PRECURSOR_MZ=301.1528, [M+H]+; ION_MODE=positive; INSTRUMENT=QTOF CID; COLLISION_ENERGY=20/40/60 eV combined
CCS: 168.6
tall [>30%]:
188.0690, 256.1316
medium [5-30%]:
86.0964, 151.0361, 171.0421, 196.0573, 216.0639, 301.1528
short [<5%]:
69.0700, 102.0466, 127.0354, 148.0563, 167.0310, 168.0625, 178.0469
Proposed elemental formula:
C15H19F3N2O
Which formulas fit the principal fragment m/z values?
256.1316 C14H17F3N+; 216.0639 C10H9F3NO+; 196.0573 C10H8F2NO+; 188.0690 C9H9F3N+; 171.0421 C9H6F3+; 86.0964 C5H12N+
Unsaturation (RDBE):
6
Which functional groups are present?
amide, secondary amine, benzene ring, trifluoromethyl
Structure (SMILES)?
CC(NCC1CCC1)(C(N)=O)c1cccc(C(F)(F)F)c1
